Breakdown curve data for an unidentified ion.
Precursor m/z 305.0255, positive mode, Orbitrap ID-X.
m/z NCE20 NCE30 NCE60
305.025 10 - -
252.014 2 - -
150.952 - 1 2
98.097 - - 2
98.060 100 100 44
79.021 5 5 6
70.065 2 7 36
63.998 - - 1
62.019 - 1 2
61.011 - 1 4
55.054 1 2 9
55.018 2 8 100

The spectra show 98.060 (C5H8NO+) as the strongest signal at low energy, with 55.018 (C3H3O+) taking its place at high energy.
Ion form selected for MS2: [M+H]+
Key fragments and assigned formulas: 98.060 C5H8NO+; 70.065 C4H8N+; 55.018 C3H3O+
Chemical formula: C12H11Cl2FN2O2
Assigned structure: O=C1CCCC(C(=O)Nc2cc(Cl)c(F)c(Cl)c2)N1
